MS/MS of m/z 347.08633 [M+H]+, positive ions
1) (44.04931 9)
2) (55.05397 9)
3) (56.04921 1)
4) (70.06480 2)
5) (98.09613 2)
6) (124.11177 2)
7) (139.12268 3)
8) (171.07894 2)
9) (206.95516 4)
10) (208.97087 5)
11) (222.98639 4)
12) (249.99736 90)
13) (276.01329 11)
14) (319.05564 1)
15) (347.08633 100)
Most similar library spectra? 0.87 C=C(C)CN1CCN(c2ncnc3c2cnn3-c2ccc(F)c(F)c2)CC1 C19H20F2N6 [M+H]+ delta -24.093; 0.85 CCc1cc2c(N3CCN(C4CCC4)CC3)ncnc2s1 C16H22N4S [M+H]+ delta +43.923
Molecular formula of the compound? C16H19BrN4
Assigned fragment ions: 276.01329 C12H11BrN3+, 249.99736 C10H9BrN3+, 208.97087 C8H6BrN2+, 55.05397 C4H7+, 44.04931 C2H6N+
The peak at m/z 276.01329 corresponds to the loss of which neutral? C4H9N
Candidate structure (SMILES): Brc1ccc2ncnc(N3CCN(C4CCC4)CC3)c2c1
MS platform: Orbitrap ID-X
Which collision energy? NCE 15/20/45/60 merged
